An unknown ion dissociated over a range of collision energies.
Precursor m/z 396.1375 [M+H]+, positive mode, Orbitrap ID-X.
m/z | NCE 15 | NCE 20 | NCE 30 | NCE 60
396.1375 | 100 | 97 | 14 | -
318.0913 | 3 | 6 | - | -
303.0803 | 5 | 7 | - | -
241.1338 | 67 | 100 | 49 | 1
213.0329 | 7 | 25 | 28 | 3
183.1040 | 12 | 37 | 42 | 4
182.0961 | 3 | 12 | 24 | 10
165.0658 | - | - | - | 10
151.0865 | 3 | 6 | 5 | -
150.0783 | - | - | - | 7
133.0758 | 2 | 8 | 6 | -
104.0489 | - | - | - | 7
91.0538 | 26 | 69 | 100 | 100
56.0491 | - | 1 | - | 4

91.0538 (C7H7+) becomes the base peak at high energy, while 396.1375 (C21H22N3O3S+) holds that role at low energy.
Formula	C21H21N3O3S
Smiles	O=C1NCCCn2cc(S(=O)(=O)N(Cc3ccccc3)c3ccccc3)cc21
Name	N-BENZYL-1-OXO-N-PHENYL-1H,2H,3H,4H,5H-PYRROLO[1,2-A][1,4]DIAZEPINE-8-SULFONAMIDE
